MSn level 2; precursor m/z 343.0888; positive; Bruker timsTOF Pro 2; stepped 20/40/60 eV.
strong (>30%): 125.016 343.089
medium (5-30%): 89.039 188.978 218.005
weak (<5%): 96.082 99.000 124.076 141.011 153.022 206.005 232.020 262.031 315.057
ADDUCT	[M+H]+
FORMULA	C15H19ClN2O3S
SMILES	c1(C)cccc(Cl)c1S(=O)(=O)N1CC(NC(=O)C2CCC2)C1
